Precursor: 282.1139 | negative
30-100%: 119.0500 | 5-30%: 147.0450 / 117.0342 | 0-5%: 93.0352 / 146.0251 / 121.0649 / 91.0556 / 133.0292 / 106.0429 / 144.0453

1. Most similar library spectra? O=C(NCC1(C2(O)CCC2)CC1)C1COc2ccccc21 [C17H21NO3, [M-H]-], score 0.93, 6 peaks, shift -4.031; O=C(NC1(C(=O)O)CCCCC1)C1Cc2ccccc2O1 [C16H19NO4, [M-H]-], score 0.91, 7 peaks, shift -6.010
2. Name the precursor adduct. [M-H]-
3. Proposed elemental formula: C17H17NO3
4. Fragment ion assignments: 147.0450 C9H7O2-; 119.0500 C8H7O-; 117.0342 C8H5O-
5. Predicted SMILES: c1cccc(CO)c1CNC(=O)C1COc2ccccc21
6. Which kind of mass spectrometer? Bruker timsTOF Pro 2
7. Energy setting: 40 eV
8. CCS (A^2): 165.6
